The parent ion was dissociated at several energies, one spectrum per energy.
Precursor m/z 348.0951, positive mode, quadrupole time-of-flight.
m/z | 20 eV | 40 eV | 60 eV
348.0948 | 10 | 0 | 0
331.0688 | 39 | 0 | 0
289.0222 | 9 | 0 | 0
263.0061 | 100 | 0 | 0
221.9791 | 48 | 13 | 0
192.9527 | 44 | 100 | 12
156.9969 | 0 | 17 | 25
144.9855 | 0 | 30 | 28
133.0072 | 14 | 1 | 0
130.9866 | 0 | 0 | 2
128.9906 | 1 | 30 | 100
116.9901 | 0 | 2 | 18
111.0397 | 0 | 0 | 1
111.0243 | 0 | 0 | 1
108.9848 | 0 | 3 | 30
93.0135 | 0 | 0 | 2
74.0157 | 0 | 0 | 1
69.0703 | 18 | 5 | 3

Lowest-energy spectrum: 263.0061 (C9H9ClFN2O2S+) on top. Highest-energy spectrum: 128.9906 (C6H3ClF+) on top.
{"adduct": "[M+NH4]+", "fragments": "331.0688 C14H17ClFN2O2S+; 263.0061 C9H9ClFN2O2S+; 221.9791 C7H6ClFNO2S+; 192.9527 C6H3ClFO2S+; 133.0072 C3H5N2O2S+; 128.9906 C6H3ClF+; 69.0703 C5H9+", "formula": "C14H16ClFN2O2S", "name": "2-chloro-N-(2-cyanoethyl)-N-(1-cyclopropylethyl)-4-fluorobenzene-1-sulfonamide", "smiles": "CC(C1CC1)N(CCC#N)S(=O)(=O)c1ccc(F)cc1Cl"}
